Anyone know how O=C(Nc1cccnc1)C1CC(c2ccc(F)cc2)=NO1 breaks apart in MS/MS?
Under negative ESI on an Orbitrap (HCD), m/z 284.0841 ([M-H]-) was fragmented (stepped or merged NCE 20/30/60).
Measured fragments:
strong (>30%): 93.0454 [C5H5N2-]
medium (5-30%): 164.0513 [C9H7FNO-] 120.0253 [C7H3FN-]
weak (<5%): 100.0188 [C7H2N-] 43.0184 [C2H3O-] 41.0028 [C2HO-]
